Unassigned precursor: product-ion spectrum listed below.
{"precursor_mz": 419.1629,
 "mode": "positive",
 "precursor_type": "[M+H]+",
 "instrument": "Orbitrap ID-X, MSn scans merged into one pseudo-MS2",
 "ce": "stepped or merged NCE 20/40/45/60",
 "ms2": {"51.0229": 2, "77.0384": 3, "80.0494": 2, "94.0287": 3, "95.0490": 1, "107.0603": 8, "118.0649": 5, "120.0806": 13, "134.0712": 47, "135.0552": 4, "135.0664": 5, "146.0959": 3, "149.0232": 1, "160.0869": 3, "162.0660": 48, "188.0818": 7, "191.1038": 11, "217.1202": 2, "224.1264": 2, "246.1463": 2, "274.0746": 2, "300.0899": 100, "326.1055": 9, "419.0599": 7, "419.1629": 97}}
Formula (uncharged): C24H23ClN4O. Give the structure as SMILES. O=C1CC(c2cccc(Cl)c2)Cc2nc(N3CCN(c4ccccc4)CC3)ncc21.
